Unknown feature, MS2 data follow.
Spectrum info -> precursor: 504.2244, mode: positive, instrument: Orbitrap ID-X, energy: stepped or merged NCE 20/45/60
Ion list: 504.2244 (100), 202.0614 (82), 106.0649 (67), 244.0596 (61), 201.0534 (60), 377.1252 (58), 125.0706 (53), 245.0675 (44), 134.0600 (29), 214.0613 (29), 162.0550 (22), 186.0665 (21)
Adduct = [M+H]+
Formula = C27H29N5O5
Groups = amide; ketone; benzene ring; imidazole; pyrimidine
Smiles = CCCn1c(=O)c2[nH]c(-c3ccc(OCC(=O)Nc4ccc(C(C)=O)cc4)cc3)nc2n(CCC)c1=O
